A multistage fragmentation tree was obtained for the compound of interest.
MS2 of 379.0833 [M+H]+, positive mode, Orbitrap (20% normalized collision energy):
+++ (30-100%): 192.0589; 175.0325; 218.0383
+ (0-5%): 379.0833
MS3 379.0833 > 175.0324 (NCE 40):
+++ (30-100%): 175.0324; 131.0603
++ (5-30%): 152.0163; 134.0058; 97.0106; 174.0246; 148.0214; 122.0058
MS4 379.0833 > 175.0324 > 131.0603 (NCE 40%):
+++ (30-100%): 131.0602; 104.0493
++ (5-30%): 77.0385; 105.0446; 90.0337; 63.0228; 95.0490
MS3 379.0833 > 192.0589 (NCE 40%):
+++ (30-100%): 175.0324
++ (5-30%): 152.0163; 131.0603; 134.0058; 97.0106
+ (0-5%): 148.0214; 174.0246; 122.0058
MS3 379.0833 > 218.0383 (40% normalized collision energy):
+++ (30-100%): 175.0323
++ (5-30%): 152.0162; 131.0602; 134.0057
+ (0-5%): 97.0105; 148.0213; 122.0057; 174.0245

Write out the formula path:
C17H14F3N4OS+ -(C8H7F3N2O)-> C9H7N2S+ -(CS)-> C8H7N2+
C17H14F3N4OS+ -(C8H4F3NO)-> C9H10N3S+
C17H14F3N4OS+ -(C7H6F3N)-> C10H8N3OS+
1. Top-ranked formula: C17H13F3N4OS
2. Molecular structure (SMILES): O=C(NCc1nccnc1-c1ccsc1)Nc1ccc(C(F)(F)F)cc1
